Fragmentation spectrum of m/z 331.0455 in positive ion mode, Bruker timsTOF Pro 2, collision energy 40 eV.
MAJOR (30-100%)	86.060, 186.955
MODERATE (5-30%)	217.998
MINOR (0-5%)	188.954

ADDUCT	[M+H]+
NEUTRAL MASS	330.0379
FORMULA	C13H16BrFN2O2
FRAGMENTS	217.998 C8H10BrFN+; 186.955 C7H5BrF+; 86.060 C4H8NO+
RDBE	6
SMILES	CN(Cc1cc(Br)ccc1F)C(=O)C1COCCN1
